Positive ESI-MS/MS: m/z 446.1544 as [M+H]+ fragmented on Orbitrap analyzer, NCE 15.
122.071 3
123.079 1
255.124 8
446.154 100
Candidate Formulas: C20H18F3N7O2 (-0.6 ppm), C20H26F2NO6P (+1.2 ppm), C10H24F5N9OS2 (+1.3 ppm), C14H29Cl2F4N5S (+3.2 ppm); 116 CHNOPSFCl formulas within 5 ppm
Formula: C20H18F3N7O2
Fragments: 255.124 C14H15N4O+, 122.071 C6H8N3+
Smiles: FC(F)(F)c1cc(NC(=O)n2ccc3cc(Oc4cc(CNC)ncn4)ccc32)nn1C
Name: Acrizanib
